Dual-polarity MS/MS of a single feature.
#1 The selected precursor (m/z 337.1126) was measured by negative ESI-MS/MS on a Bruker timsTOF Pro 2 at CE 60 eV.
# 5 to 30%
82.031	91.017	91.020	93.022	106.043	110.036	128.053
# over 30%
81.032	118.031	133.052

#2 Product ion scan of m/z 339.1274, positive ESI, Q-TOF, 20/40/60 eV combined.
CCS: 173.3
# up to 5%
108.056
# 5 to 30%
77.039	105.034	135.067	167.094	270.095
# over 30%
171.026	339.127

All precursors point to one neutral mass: 338.1199 from 337.1126 as [M-H]-, 338.1201 from 339.1274 as [M+H]+.
From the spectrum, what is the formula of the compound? C15H16F2N4O3
Propose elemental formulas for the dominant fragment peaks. from the [M-H]- precursor, 133.052 C6H5N4-; 91.017 C6H3O-
SMILES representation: COC1CC(c2ncn[nH]2)N(Cc2ccc3c(c2)OC(F)(F)O3)C1
